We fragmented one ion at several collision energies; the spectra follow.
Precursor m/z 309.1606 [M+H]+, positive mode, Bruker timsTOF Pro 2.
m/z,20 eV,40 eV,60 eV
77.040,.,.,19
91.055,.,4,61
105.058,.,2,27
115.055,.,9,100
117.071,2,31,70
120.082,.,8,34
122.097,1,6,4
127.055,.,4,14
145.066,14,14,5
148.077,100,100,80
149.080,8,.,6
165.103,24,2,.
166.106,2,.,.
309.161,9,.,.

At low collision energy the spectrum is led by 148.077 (C9H10NO+); at high energy, 115.055 (C9H7+) takes over.
Top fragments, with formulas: 165.103 C9H13N2O+; 148.077 C9H10NO+; 145.066 C10H9O+; 127.055 C10H7+; 120.082 C8H10N+; 117.071 C9H9+; 115.055 C9H7+; 105.058 C7H7N+
What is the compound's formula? C19H20N2O2
Output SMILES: CN(C)c1ccc(C(=O)NCCc2cc3ccccc3o2)cc1
Identified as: N-[2-(1-benzofuran-2-yl)ethyl]-4-(dimethylamino)benzamide
